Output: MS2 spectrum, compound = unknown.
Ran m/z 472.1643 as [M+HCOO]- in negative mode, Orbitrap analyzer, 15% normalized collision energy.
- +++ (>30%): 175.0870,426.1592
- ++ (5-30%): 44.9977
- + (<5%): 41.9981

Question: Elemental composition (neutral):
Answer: C23H26ClN3O3
Question: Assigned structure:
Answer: O=C1NCCN(C(=O)NCC2(c3cccc(Cl)c3)CCOCC2)C1c1ccccc1
